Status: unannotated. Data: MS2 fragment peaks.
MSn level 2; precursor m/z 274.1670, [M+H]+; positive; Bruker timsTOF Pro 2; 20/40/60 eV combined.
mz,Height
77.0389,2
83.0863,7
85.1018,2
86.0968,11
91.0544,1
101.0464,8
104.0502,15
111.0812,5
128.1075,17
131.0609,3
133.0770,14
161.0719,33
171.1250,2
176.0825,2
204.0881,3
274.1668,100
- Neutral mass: 273.1590
- Precursor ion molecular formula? C14H20N5O+
- Fragmentation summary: 204.0881 C9H10N5O+; 128.1075 C7H14NO+; 111.0812 C7H11O+; 86.0968 C5H12N+
- Assign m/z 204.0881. C9H10N5O+
- Neutral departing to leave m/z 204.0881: C5H10
- Hallmark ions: 77.0389 = phenyl
- what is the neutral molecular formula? C14H19N5O
- Rings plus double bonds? 8
- Contained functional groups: amide; benzene ring
- Structural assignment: C(=O)(Cn1nnc(-c2ccccc2)n1)NC(C)(C)CC
